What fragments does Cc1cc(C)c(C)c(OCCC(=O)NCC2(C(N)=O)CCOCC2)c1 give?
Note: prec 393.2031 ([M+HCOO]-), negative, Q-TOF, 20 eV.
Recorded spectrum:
TALL: [211.1083 [C10H15N2O3-]]
MEDIUM: [347.1973 [C19H27N2O4-] 135.0814 [C9H11O-]]
SHORT: [193.0985 [C10H13N2O2-]]
Ion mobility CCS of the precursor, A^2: 197.6
